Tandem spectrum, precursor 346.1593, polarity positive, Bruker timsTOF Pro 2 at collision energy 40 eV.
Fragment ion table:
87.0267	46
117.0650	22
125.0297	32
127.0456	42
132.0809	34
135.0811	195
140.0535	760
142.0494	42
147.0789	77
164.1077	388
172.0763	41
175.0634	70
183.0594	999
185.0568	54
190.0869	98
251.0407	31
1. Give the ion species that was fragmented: [M+H]+
2. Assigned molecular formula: C18H23N3O2S
3. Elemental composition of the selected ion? C18H24N3O2S+
4. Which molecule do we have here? N-[2-(5-ethyl-1,3-thiazol-2-yl)ethyl]-5-methoxy-1,2,3,4-tetrahydroisoquinoline-2-carboxamide
5. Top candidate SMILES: CCc1cnc(CCNC(=O)N2CCc3c(cccc3OC)C2)s1
